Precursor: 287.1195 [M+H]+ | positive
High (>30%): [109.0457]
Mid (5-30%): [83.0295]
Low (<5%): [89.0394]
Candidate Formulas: C7H17F2N6O2P (+1.2 ppm), C16H15FN2O2 (+1.6 ppm), C10H21Cl2FN4 (-1.8 ppm), C8H20ClFN6S (-7.2 ppm), C11H24ClO4P (+7.5 ppm); 31 CHNOPSFCl formulas within 10 ppm
Formula: C16H15FN2O2
Groups: amide; benzene ring; pyridine; aryl fluoride
Smiles: O=C(NC1CC1)c1cccnc1OCc1ccccc1F
Name: N-cyclopropyl-2-[(2-fluorophenyl)methoxy]pyridine-3-carboxamide
Instrument: Bruker timsTOF Pro 2
Collision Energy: 60 eV
Ccs: 164.2
